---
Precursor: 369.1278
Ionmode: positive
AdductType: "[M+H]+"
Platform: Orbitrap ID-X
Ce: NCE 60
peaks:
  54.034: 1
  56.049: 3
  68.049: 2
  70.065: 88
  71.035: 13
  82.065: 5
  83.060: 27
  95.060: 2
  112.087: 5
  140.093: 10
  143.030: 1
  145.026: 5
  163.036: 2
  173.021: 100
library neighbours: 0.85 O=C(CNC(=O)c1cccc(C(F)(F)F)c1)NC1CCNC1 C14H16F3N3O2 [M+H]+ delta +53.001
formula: C15H15F3N6O2
fragments: 173.021 C8H4F3O+, 140.093 C5H10N5+, 83.060 C4H7N2+, 82.065 C5H8N+, 71.035 CH3N4+, 70.065 C4H8N+, 56.049 C3H6N+
diagnostic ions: 70.065 = pyrrolinium (proline/pyrrolidine immonium)
smiles: O=C(NCC(=O)N1CCCC1c1nn[nH]n1)c1ccc(C(F)(F)F)cc1
